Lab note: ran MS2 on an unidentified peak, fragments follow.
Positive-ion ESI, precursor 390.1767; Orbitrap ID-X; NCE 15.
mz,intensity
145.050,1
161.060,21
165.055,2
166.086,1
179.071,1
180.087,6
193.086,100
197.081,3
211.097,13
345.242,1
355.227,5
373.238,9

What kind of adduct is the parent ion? [M+NH4]+. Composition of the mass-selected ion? C17H28NO9+. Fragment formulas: 211.097 C11H15O4+, 193.086 C11H13O3+, 161.060 C10H9O2+. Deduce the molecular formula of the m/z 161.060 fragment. C10H9O2+. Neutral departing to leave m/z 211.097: C6H13NO5. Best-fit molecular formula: C17H24O9. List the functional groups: alcohol; methoxy; glycoside; benzene ring. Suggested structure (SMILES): COc1cc(C=CCO)cc(OC)c1OC1OC(CO)C(O)C(O)C1O. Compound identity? Syringin.
